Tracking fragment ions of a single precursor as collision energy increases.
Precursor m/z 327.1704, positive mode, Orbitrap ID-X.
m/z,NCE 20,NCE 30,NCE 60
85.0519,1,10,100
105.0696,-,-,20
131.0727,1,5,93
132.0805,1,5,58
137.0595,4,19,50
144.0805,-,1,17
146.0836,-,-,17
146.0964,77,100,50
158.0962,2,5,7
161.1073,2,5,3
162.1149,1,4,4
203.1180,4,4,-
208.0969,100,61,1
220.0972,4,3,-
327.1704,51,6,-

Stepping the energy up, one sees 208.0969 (C11H14NO3+) lose its lead to 85.0519 (C4H7NO+).
What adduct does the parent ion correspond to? [M+H]+. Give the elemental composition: C19H22N2O3. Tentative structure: COc1cccc(OCC(=O)N2CCN(C)c3ccccc3C2)c1.
